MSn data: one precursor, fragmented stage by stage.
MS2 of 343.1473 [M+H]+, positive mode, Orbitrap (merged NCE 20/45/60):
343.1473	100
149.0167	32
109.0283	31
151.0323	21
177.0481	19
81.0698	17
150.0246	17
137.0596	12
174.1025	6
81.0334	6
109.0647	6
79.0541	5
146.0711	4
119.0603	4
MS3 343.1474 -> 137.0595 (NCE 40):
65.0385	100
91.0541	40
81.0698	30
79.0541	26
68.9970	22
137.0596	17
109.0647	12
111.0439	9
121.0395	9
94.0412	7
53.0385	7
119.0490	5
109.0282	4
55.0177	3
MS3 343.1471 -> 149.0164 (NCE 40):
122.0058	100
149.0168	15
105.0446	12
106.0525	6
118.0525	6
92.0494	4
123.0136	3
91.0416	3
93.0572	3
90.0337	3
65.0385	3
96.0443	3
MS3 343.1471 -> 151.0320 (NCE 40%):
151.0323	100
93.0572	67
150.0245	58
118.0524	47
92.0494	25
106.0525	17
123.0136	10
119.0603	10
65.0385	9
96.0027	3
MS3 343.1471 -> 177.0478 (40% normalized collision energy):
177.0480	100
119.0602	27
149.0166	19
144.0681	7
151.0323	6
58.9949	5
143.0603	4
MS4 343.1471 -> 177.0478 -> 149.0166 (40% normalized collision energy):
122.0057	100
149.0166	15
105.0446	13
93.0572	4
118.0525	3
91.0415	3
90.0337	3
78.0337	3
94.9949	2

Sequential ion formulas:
C19H23N2O2S+ -(C11H14N2S)-> C8H9O2+
C19H23N2O2S+ -(C12H18O2)-> C7H5N2S+
C19H23N2O2S+ -(C12H16O2)-> C7H7N2S+
C19H23N2O2S+ -(C10H14O2)-> C9H9N2S+ -(C2H4)-> C7H5N2S+
Q: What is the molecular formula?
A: C19H22N2O2S
Q: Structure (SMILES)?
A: CCC(C)Oc1ccc(OCCSc2nc3ccccc3[nH]2)cc1
